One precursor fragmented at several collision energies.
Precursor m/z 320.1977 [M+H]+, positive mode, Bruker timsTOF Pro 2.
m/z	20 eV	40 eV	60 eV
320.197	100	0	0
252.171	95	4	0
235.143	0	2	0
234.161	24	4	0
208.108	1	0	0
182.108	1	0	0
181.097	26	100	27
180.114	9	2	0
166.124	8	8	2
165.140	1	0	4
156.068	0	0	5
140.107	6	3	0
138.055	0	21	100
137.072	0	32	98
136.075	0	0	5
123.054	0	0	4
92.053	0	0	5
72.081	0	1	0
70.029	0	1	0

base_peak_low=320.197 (C17H26N3O3+); base_peak_high=138.055 (C7H8NO2+)
{"fragments": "252.171 C13H22N3O2+; 234.161 C13H20N3O+; 181.097 C9H13N2O2+; 138.055 C7H8NO2+; 137.072 C7H9N2O+", "formula": "C17H25N3O3", "smiles": "CC1(C)CN(C(=O)C2CC2)CCN1C(=O)c1cc(C(C)C)on1", "name": "4-cyclopropanecarbonyl-2,2-dimethyl-1-[5-(propan-2-yl)-1,2-oxazole-3-carbonyl]piperazine"}
